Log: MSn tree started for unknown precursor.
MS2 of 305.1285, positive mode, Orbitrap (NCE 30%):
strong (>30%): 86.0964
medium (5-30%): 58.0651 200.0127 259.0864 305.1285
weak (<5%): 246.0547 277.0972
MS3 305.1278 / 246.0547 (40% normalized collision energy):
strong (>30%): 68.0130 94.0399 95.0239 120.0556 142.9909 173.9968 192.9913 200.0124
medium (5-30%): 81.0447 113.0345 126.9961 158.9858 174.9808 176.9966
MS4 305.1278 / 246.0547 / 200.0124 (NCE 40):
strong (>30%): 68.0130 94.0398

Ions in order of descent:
C11H21N4O4S+, minus C3H9N gives C8H12N3O4S+, minus C2H6O gives C6H6N3O3S+
Adduct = [M+H]+
Formula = C11H20N4O4S
Smiles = CCOC(=O)c1cn[nH]c1S(=O)(=O)NCCN(C)CC
